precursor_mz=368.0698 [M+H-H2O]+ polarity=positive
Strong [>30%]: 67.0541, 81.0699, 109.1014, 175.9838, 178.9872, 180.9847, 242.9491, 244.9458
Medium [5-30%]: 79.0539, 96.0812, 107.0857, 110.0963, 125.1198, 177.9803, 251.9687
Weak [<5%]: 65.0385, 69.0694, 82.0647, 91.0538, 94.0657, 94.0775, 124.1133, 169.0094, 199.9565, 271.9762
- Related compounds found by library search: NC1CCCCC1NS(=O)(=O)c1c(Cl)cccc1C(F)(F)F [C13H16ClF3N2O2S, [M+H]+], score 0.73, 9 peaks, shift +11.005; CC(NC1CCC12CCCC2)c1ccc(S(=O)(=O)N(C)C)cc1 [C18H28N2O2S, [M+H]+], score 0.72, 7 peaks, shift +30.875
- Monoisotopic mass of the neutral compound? 385.0726
- Molecular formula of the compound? C15H19ClF3NO3S
- Give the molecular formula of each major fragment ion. 242.9491 C7H3ClF3O2S+, 178.9872 C7H3ClF3+, 109.1014 C8H13+, 81.0699 C6H9+, 67.0541 C5H7+
- SMILES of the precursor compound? CC(C)C(O)C1(CNS(=O)(=O)c2ccc(Cl)cc2C(F)(F)F)CC1
- Instrument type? Bruker timsTOF Pro 2
- CE: 40 eV
- Collision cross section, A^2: 168.6
